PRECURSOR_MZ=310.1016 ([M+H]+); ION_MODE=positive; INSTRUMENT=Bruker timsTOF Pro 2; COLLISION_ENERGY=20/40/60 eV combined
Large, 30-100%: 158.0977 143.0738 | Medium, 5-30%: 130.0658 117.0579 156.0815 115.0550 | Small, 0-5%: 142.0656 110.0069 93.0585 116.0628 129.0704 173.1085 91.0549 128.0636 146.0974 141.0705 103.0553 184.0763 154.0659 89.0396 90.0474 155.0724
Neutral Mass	309.0936
Precursor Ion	C17H16N3OS+
Fragments	158.0977 C11H12N+; 143.0738 C10H9N+; 130.0658 C9H8N+
Formula	C17H15N3OS
Rdbe	12
Smiles	c1csc(-c2noc(CN3CC4(CC4)c4ccccc43)n2)c1
